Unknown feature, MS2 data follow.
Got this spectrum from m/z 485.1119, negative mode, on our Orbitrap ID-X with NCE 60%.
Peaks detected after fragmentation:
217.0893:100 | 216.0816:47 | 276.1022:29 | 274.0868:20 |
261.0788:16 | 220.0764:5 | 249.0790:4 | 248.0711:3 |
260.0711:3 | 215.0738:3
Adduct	[M+HCOO]-
Formula	C23H21ClN2O5
Smiles	COC(=O)c1ccc(C2c3[nH]c4ccccc4c3CC(C(=O)OC)N2C(=O)CCl)cc1
Name	RSL3
